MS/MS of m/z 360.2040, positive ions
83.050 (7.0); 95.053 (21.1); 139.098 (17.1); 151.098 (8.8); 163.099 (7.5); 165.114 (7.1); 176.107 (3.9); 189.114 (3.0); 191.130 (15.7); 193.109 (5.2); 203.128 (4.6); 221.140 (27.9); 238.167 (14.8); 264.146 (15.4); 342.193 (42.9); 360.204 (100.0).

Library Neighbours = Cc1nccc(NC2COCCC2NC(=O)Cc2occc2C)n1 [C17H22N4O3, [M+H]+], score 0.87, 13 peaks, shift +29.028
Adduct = [M+H]+
Candidate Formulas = C17H33Cl2F2N (+2.5 ppm), C18H25N5O3 (+2.7 ppm), C18H33NO2S2 (+4.0 ppm); 40 CHNOPSFCl formulas within 10 ppm
Formula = C18H25N5O3
Fragments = 342.193 C18H24N5O2+; 264.146 C12H18N5O2+; 238.167 C11H20N5O+; 221.140 C11H17N4O+; 191.130 C10H15N4+; 163.099 C8H11N4+; 151.098 C7H11N4+; 139.098 C6H11N4+
Smiles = O1CCC(NC(=O)Cc2occc2C)C(Nc2cc(N(C)C)ncn2)C1
Instrument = Bruker timsTOF Pro 2
Collision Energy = 20/40/60 eV combined
Ccs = 184.9
